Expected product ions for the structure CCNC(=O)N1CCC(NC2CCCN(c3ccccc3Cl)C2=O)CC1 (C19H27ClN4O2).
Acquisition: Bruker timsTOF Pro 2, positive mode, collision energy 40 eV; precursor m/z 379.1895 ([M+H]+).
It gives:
abundant	84.0820 [C5H10N+]; 180.0582 [C10H11ClN+]
less abundant	82.0660 [C5H8N+]; 110.0606 [C6H8NO+]; 110.0971 [C7H12N+]; 155.1190 [C8H15N2O+]; 179.1191; 207.0689 [C11H12ClN2+]; 209.0842 [C11H14ClN2+]; 225.0798 [C11H14ClN2O+]; 237.0796 [C12H14ClN2O+]; 251.0584
Collision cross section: 189.8
